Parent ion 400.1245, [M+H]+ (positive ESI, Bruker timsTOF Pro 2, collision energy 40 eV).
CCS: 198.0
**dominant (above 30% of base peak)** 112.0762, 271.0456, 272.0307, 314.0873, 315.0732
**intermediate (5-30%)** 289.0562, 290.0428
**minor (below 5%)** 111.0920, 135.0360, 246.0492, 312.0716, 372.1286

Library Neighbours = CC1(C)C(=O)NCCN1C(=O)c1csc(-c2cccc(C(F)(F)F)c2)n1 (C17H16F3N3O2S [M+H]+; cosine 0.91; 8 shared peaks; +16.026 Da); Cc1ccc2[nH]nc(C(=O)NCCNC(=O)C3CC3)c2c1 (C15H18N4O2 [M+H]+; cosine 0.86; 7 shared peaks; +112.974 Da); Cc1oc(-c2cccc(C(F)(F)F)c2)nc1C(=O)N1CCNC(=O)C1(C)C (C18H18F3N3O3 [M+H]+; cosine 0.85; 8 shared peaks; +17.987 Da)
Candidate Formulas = C20H22N3O2PS (+0.5 ppm), C19H18FN5O2S (+1.8 ppm), C11H22F5N5OS2 (-3.4 ppm), C10H25F3N5O2PS2 (+8.2 ppm), C11H25ClF2N3O6P (+8.7 ppm); 155 CHNOPSFCl formulas within 10 ppm
Formula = C19H18FN5O2S
Fragments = 315.0732 C15H12FN4OS+; 314.0873 C15H13FN5S+; 272.0307 C13H7FN3OS+
Smiles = CC1(C)C(=O)NCCN1C(=O)c1nc(-c2cccs2)n(-c2ccc(F)cc2)n1
